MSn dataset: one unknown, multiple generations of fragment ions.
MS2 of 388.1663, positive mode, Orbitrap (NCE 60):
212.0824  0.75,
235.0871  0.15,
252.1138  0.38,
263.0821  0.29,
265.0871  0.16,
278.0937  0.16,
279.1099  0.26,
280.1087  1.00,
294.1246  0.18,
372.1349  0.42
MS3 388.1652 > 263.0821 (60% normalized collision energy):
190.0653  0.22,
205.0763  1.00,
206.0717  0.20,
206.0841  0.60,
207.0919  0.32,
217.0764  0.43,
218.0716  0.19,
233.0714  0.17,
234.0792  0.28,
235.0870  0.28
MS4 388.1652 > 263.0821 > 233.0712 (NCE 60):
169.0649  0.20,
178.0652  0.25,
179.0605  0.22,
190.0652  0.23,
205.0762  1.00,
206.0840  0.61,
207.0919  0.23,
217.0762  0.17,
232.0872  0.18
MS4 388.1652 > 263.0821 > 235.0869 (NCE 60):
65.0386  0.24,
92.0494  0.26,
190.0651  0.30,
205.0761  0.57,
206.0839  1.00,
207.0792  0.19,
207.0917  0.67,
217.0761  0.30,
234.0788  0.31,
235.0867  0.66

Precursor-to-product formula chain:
C23H22N3O3+ -(C7H11NO)-> C16H11N2O2+ -(CH2O)-> C15H9N2O+
C23H22N3O3+ -(C7H11NO)-> C16H11N2O2+ -(CO)-> C15H11N2O+
Question: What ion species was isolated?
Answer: [M+H]+
Question: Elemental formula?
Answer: C23H21N3O3
Question: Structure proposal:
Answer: c1c(OC)c(OC)cc2c(Nc3ccc(Oc4ccccc4)cc3C)ncnc12
Question: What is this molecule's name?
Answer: APS-2-79
